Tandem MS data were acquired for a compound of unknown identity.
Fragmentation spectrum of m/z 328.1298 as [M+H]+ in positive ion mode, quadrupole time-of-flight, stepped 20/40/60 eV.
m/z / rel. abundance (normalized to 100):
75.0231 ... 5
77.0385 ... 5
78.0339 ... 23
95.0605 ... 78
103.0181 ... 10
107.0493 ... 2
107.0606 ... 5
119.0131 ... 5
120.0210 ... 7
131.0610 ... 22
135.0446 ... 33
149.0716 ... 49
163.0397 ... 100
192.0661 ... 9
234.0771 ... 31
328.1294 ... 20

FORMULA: C17H17N3O4
SMILES: COC(=O)c1cccc(C(=O)NCCC(=O)Nc2ccccn2)c1
NAME: methyl 3-({2-[(pyridin-2-yl)carbamoyl]ethyl}carbamoyl)benzoate
